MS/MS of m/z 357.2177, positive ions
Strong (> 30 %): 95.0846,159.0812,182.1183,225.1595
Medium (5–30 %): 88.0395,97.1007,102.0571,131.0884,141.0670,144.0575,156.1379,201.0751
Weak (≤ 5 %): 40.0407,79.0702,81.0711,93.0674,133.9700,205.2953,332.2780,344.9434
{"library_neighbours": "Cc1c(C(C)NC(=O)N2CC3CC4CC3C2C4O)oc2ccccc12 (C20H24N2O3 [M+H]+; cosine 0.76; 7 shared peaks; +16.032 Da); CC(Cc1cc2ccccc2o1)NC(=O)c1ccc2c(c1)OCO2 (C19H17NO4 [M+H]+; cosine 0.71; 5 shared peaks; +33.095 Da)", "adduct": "[M+H]+", "neutral_mass": "356.2100", "formula": "C21H28N2O3", "precursor_ion": "C21H29N2O3+", "rdbe": "9", "smiles": "Cc1c(C(C)NC(=O)N2CCOCC(C3CCC3)C2)oc2ccccc12", "instrument": "Bruker timsTOF Pro 2", "collision_energy": "20/40/60 eV combined", "ccs": "268.1"}
